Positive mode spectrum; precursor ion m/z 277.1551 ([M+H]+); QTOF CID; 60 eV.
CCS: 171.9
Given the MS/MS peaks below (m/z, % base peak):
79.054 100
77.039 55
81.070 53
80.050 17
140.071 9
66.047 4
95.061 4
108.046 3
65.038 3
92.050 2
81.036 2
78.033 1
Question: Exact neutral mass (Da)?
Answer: 276.1474
Question: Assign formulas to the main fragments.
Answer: 140.071 C7H10NO2+, 108.046 C6H6NO+, 95.061 C5H7N2+, 81.070 C6H9+, 80.050 C5H6N+, 79.054 C6H7+, 77.039 C6H5+, 66.047 C5H6+
Question: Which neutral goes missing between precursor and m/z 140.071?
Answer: C8H11NO
Question: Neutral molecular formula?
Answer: C15H20N2O3
Question: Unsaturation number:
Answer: 7
Question: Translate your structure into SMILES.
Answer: COCc1cc(C2CN(C(=O)C3CC3C3CC3)C2)no1
